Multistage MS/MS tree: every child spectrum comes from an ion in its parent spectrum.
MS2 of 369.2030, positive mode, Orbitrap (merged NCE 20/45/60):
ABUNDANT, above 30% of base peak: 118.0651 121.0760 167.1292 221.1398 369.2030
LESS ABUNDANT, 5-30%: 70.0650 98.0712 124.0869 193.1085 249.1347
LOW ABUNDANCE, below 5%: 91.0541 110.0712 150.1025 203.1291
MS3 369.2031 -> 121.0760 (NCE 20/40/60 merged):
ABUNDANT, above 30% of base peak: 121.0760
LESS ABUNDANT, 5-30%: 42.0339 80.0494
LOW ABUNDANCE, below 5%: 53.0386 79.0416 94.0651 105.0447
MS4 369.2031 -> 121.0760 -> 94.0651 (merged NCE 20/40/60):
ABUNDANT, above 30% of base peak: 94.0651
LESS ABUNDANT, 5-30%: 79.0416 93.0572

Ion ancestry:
C19H25N6O2+ -(C12H16N4O2)-> C7H9N2+ -(CHN)-> C6H8N+
- Determine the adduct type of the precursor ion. [M+H]+
- Molecular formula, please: C19H24N6O2
- Report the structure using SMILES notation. CN1C(=O)CC(C(=O)N2CCN(c3nccn3C)CC2)C1c1cccnc1
